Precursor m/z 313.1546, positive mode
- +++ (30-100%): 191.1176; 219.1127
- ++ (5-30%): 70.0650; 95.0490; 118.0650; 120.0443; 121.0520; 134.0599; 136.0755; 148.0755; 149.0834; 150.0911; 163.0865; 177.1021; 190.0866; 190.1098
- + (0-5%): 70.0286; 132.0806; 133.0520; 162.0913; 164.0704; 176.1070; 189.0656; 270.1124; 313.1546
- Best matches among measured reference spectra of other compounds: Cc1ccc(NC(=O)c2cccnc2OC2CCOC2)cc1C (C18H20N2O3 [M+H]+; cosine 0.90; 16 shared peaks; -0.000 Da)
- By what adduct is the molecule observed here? [M+H]+
- Determine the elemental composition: C18H20N2O3
- Top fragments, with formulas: 219.1127 C12H15N2O2+; 191.1176 C11H15N2O+; 190.1098 C11H14N2O+
- What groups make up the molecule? methoxy; aniline nitrogen; carbamate; benzene ring; piperazine
- Report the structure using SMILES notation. COc1ccccc1N1CCN(C(=O)Oc2ccccc2)CC1
- Compound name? phenyl 4-(2-methoxyphenyl)piperazine-1-carboxylate
- MS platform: Orbitrap ID-X
- Energy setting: NCE 45%
